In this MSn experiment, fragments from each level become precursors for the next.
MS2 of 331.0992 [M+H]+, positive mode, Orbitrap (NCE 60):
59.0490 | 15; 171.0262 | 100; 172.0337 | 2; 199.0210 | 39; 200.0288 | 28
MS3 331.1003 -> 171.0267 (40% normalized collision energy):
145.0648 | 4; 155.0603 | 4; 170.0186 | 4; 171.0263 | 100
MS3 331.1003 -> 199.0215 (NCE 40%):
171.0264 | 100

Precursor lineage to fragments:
C18H19O4S+ -(C7H12O4)-> C11H7S+
C18H19O4S+ -(C6H12O3)-> C12H7OS+
{"formula": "C18H18O4S", "smiles": "CCOC(=O)C(C)(C)Oc1cccc2c3ccccc3[s+]([O-])c12"}
